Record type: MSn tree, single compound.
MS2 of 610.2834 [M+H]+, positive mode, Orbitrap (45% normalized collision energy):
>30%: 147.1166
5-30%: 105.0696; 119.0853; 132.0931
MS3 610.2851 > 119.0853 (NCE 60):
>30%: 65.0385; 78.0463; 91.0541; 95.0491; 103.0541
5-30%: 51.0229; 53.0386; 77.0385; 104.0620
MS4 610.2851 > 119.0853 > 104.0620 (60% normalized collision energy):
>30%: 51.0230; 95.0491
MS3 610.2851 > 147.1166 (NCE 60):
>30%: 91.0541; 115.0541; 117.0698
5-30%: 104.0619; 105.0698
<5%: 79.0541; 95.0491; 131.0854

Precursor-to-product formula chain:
C35H40N5O3S+ -(C26H29N5O3S)-> C9H11+ -(CH3)-> C8H8+
C35H40N5O3S+ -(C24H25N5O3S)-> C11H15+
Which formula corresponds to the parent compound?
C35H39N5O3S
SMILES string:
n1c(CCCc2ccc(-c3ccc(NS(=O)(=O)c4ccccc4)cn3)cc2)n(CC)c(=O)n1Cc1ccc(C(C)(C)C)cc1
